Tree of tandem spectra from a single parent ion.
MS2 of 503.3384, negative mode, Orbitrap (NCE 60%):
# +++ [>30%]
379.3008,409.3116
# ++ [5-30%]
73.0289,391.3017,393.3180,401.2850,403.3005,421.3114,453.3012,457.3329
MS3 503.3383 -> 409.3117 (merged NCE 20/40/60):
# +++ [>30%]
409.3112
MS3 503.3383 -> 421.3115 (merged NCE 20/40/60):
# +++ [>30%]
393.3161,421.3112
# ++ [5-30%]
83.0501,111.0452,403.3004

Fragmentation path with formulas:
C30H47O6- -(C2H6O4)-> C28H41O2-
C30H47O6- -(CH6O4)-> C29H41O2-
By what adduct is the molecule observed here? [M-H]-
What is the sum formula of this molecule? C30H48O6
Report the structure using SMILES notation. CC1(C)CCC2(C(=O)O)CCC3(C)C(=CCC4C5(C)CC(O)C(O)C(C)(CO)C5CCC43C)C2C1O
Identity: arjungenin
